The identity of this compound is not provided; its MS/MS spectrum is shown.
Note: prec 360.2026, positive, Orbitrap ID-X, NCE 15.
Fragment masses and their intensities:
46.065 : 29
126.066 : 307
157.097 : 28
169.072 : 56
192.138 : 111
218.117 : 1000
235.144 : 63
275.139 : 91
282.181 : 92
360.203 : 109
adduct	[M+H]+
formula	C18H25N5O3
smiles	COc1cccc(C2CCN(C(=O)NCc3nc(N(C)C)no3)CC2)c1
